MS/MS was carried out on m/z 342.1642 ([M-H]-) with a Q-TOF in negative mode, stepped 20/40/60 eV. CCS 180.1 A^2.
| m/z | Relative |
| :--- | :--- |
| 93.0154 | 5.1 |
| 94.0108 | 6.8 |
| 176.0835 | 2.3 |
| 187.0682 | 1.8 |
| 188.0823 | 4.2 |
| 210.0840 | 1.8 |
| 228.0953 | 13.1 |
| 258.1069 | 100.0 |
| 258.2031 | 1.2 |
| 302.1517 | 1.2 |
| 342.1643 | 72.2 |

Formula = C16H23F2N3O3
Smiles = Cc1c(C2OCCC2NC(=O)C(F)(F)C2(O)CCCC2)cnn1C
